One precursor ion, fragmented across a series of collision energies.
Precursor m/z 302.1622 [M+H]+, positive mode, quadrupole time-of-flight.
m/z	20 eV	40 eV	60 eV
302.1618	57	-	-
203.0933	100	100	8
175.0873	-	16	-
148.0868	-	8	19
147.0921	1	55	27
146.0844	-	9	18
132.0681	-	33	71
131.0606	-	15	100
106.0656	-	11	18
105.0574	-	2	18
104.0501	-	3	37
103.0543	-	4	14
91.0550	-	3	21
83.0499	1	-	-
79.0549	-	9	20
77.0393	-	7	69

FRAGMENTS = 203.0933 C10H11N4O+, 148.0868 C8H10N3+
FORMULA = C15H19N5O2
SMILES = Cc1nn(C)c(C)c1-c1cc(C(=O)NC2C3COCC32)[nH]n1
